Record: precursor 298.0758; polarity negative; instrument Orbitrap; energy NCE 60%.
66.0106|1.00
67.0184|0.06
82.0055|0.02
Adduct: [M-H]-
Formula: C13H17NO5S
Groups: carboxylic acid, sulfonamide, furan
Smiles: CC(C1CC1)N(C1CC1)S(=O)(=O)c1occc1C(=O)O
